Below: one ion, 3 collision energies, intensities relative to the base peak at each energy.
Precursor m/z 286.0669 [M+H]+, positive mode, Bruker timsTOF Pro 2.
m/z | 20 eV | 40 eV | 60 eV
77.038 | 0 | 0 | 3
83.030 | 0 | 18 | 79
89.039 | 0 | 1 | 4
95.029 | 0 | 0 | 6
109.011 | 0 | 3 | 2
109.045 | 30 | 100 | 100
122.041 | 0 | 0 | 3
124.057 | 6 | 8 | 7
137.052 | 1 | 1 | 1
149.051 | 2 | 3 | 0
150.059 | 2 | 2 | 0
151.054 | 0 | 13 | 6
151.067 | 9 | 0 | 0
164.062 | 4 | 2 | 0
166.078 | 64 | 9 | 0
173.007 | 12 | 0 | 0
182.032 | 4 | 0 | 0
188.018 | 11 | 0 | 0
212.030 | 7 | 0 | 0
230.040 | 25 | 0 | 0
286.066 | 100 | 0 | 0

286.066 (C11H13FN3O3S+) is most intense at low collision energy but is overtaken by 109.045 (C7H6F+) at high collision energy.
Fragments: 230.040 C8H9FN3O2S+, 188.018 C7H7FNO2S+, 173.007 C7H6FO2S+, 109.045 C7H6F+
Formula: C11H12FN3O3S
Smiles: CCc1nc(NS(=O)(=O)c2cccc(F)c2C)no1
Name: N-(5-ethyl-1,2,4-oxadiazol-3-yl)-3-fluoro-2-methylbenzene-1-sulfonamide
